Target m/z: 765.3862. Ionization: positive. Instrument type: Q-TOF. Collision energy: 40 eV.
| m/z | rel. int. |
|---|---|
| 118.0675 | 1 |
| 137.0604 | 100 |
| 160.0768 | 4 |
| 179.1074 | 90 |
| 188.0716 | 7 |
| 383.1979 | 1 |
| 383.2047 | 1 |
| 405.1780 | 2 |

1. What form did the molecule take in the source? [2M+H]+
2. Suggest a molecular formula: C22H26N2O4
3. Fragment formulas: 188.0716 C11H10NO2+; 179.1074 C11H15O2+; 160.0768 C10H10NO+; 137.0604 C8H9O2+
4. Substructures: amide; methoxy; benzene ring
5. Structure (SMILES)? COc1cc(CNC(=O)C2Cc3ccccc3N2C(C)=O)ccc1OC(C)C
